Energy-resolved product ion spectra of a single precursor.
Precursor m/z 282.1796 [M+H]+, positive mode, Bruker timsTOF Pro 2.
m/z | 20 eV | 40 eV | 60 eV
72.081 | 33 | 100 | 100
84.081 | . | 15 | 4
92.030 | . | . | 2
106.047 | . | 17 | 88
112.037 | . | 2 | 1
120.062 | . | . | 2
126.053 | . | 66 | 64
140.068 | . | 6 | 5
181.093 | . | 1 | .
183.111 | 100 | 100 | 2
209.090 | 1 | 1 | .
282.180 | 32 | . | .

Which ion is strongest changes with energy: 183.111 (C7H14F3N2+) at the low end, 72.081 (C4H10N+) at the high end.
1. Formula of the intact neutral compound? C12H22F3N3O
2. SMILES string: CC(C)C(N)C(=O)N1CCN(CC(F)(F)F)C(C)C1
